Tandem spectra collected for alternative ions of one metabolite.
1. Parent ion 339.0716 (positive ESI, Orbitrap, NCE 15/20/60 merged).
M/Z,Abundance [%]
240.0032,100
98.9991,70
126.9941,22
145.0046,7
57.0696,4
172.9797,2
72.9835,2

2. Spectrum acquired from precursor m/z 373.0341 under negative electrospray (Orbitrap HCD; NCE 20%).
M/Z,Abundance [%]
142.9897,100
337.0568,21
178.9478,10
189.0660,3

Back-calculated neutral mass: 338.0643 from 339.0716 as [M+H]+; 338.0647 from 373.0341 as [M+Cl]-.
Suggest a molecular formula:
C13H14ClF3N2O3
Major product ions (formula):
from the [M+Cl]- precursor, 337.0568 C13H13ClF3N2O3-
In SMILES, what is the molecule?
CCC(C)NC(=O)NC1(C(F)(F)F)Oc2ccc(Cl)cc2O1
Name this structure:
N-(sec-butyl)-N'-[5-chloro-2-(trifluoromethyl)-1,3-benzodioxol-2-yl]urea
